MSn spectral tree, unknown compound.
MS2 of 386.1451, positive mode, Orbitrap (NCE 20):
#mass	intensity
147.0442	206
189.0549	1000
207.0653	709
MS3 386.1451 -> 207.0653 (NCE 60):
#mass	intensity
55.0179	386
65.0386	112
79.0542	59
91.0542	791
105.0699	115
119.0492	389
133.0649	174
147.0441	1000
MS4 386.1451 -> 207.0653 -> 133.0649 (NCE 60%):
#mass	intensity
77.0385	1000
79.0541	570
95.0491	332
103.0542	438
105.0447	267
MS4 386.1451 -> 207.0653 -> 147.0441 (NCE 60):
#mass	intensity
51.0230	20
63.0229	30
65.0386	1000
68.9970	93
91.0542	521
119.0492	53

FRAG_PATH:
C17H24NO9+ -(C6H13NO5)-> C11H11O4+ -(C2H2O3)-> C9H9O+
C17H24NO9+ -(C6H13NO5)-> C11H11O4+ -(C2H4O2)-> C9H7O2+
Adduct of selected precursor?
[M+NH4]+
Q: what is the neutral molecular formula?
C17H20O9
Exam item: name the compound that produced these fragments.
Cnidioside A
Please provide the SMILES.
O=C(O)CCc1cc2ccoc2cc1OC1OC(CO)C(O)C(O)C1O
Most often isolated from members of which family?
Apiaceae
